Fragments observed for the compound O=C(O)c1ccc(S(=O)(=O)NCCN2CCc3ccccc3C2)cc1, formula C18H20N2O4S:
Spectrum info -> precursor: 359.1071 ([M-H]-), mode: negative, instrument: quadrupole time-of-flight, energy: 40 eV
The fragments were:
data = [(63.963, 3), (77.040, 4), (91.042, 3), (92.051, 23), (93.035, 3), (116.051, 2), (130.066, 8), (139.994, 7), (141.002, 100), (144.081, 5), (146.098, 54), (156.013, 80), (211.055, 18), (239.082, 3), (239.086, 2), (315.118, 45)]
CCS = 183.4
